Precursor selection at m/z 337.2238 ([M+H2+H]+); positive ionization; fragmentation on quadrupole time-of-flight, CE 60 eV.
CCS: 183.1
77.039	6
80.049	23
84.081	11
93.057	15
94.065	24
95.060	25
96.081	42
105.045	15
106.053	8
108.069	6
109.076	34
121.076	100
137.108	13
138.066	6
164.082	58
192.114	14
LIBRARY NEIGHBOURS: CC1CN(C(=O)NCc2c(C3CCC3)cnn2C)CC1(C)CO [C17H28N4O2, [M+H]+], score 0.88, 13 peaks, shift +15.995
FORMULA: C17H26N4O3
SMILES: C1CN(C(=O)c2c(C)noc2CC)CCN1C1CCCCNC1=O
